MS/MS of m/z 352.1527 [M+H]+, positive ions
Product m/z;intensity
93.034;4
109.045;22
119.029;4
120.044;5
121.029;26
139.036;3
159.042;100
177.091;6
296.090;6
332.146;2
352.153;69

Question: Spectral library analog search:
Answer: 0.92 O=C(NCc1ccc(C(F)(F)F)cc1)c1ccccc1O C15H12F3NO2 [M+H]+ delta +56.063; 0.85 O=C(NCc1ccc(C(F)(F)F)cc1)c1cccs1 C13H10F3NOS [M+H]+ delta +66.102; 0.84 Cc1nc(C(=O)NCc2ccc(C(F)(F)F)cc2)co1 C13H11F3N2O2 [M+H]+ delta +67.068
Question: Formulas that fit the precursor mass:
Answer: C22H22FNS (-0.8 ppm), C19H20F3NO2 (+2.3 ppm), C12H23FN5O4P (-5.0 ppm), C15H27FNO3PS (+6.0 ppm), C9H24ClF2N7OS (+9.9 ppm); 63 CHNOPSFCl formulas within 10 ppm
Question: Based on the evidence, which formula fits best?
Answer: C19H20F3NO2
Question: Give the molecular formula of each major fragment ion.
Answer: 177.091 C11H13O2+, 159.042 C8H6F3+, 120.044 C7H6NO+, 119.029 C8H4F+, 109.045 C7H6F+
Question: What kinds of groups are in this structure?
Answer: amide; benzene ring; trifluoromethyl
Question: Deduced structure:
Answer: CC(C)OCc1ccc(C(=O)NCc2cccc(C(F)(F)F)c2)cc1
Question: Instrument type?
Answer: Bruker timsTOF Pro 2
Question: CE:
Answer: 20/40/60 eV combined
Question: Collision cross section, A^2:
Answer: 191.8
